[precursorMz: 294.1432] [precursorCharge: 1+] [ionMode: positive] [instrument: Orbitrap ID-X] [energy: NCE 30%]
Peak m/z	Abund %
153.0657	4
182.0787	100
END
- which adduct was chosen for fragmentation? [M+H]+
- Deduce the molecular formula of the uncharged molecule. C12H18F3N3O2
- Annotate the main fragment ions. 182.0787 C7H11F3NO+
- Hydrogen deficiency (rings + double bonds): 4
- Enter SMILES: CCCc1nc(CN2CCCC(O)(C(F)(F)F)C2)no1
